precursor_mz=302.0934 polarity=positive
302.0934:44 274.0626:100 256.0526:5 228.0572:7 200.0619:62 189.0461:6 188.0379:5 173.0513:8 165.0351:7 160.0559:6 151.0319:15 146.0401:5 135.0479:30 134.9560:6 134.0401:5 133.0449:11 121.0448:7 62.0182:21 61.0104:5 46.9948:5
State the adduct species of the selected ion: [M+H]+. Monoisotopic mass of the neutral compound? 301.0863. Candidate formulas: C13H14F3N3S (+0.2 ppm), C15H12FN3O3 (-0.5 ppm), C11H16F4NO2P (+2.1 ppm), C16H16NO3P (-2.2 ppm), C12H13F2N3O4 (-4.3 ppm); 23 CHNOPSFCl formulas within 5 ppm. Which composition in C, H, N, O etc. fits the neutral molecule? C15H12FN3O3. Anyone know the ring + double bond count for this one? 11. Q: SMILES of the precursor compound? CCOC(=O)c1cn2cc(-c3ccc(F)cc3)[nH]c(=O)c2n1. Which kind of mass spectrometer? Orbitrap ID-X. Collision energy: 60% (normalized).
